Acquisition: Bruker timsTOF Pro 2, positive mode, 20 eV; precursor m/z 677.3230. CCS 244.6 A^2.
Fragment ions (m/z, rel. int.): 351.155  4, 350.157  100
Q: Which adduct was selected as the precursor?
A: [2M+Na]+
Q: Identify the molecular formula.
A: C15H20F3N5
Q: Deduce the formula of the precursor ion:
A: C30H40F6N10Na+
